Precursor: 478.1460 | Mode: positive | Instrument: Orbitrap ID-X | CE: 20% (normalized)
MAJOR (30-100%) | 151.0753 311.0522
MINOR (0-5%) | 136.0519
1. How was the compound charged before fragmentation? [M+H]+
2. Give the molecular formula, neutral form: C22H27N3O5S2
3. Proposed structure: N(Cc1cccc(OC)c1OC)C(=O)CSC1=NS(=O)(=O)c2ccccc2N1CCCC
